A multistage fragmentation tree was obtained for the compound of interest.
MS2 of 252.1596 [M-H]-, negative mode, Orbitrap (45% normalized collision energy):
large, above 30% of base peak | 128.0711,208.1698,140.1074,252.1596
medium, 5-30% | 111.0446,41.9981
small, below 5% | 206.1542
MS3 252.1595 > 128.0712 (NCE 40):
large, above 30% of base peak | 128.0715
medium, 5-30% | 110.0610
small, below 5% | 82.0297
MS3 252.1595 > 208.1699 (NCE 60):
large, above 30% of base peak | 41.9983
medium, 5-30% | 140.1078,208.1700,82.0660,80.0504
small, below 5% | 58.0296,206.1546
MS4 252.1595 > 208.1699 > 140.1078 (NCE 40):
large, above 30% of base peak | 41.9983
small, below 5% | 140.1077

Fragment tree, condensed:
C14H22NO3- -(C8H12O)-> C6H10NO2-
C14H22NO3- -(CO2)-> C13H22NO- -(C5H8)-> C8H14NO-
Formula	C14H23NO3
Smiles	O=C(O)C1CCC(NC(=O)C2CCCCCC2)C1
